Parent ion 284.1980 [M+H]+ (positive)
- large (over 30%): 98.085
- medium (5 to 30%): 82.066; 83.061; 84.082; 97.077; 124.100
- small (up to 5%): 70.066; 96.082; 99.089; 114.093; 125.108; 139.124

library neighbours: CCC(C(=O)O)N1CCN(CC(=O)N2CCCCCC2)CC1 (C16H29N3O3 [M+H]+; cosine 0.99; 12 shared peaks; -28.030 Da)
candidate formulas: C14H25N3O3 (+4.0 ppm), C14H25F4N (-5.6 ppm), C9H23F2N7O (-8.8 ppm); 8 CHNOPSFCl formulas within 10 ppm
formula: C14H25N3O3
rdbe: 4
smiles: C1CCN(C(=O)CN2CCN(C(CC)C(=O)O)CC2)C1
instrument: Bruker timsTOF Pro 2
collision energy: 60 eV
ccs: 170.9
